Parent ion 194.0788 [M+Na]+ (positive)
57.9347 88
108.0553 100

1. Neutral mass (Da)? 171.0895
2. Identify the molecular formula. C8H13NO3
3. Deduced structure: CC(CC(=O)O)N1CCCC1=O
4. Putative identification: 3-(2-oxopyrrolidin-1-yl)butanoic acid
5. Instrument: Orbitrap ID-X
6. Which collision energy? NCE 60
